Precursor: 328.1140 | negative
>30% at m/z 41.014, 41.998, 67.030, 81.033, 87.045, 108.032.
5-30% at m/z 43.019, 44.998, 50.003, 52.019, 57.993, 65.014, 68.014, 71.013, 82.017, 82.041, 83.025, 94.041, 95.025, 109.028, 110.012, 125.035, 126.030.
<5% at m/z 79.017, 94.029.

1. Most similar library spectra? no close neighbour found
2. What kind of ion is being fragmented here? [M-H]-
3. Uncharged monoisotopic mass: 329.1223
4. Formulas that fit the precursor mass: C25H15N (+2.5 ppm), C13H19N3O7 (-3.1 ppm), C9H21ClFN7OS (+3.6 ppm); 27 CHNOPSFCl formulas within 5 ppm
5. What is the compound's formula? C13H19N3O7
6. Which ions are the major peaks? 108.032 C5H4N2O-, 87.045 C4H7O2-, 81.033 C3H3N3-, 67.030 C3H3N2-, 41.998 CNO-
7. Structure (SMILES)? CC(C)C(=O)OCC1OC(n2ccc(NO)nc2=O)C(O)C1O
8. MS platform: Orbitrap ID-X
9. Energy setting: NCE 60%
